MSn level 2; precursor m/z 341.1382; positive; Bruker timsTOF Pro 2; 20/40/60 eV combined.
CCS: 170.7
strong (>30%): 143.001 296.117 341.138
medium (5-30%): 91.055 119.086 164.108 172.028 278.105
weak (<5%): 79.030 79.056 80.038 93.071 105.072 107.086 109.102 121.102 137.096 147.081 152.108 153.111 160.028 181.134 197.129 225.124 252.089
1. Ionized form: [M+H]+
2. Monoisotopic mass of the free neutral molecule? 340.1302
3. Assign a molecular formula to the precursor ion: C15H22ClN4O3+
4. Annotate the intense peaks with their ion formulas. 296.117 C14H19ClN3O2+, 278.105 C14H17ClN3O+, 172.028 C6H7ClN3O+, 164.108 C10H14NO+, 147.081 C10H11O+, 143.001 C5H4ClN2O+, 119.086 C9H11+, 91.055 C7H7+
5. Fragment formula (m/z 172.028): C6H7ClN3O+
6. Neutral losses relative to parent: CH3NO (formamide (or NH3 + CO)) to 296.117
7. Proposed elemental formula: C15H21ClN4O3
8. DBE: 7
9. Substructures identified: amide; piperidine; pyrazole; aryl chloride
10. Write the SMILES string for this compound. Cn1ncc(Cl)c1C(=O)N1CCC(C2CCC(C(N)=O)O2)CC1
